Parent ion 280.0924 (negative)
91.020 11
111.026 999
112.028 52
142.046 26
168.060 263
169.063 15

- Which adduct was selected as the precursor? [M-H]-
- Monoisotopic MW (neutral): 281.0998
- Possible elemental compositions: C13H16FN3OS (-0.5 ppm), C7H15F4N3O4 (-0.7 ppm), C18H13F2N (-6.9 ppm), C18H16ClN (+9.1 ppm), C9H16FN3O6 (-9.4 ppm); 24 CHNOPSFCl formulas within 10 ppm
- Chemical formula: C13H16FN3OS
- Fragmentation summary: 168.060 C7H10N3S-; 111.026 C6H4FO-
- Predicted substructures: thioether; benzene ring; aryl fluoride
- Give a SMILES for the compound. CC(C)c1nnc(SCCOc2ccc(F)cc2)[nH]1
- MS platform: Bruker timsTOF Pro 2
- Energy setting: 20 eV
- CCS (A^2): 165.3
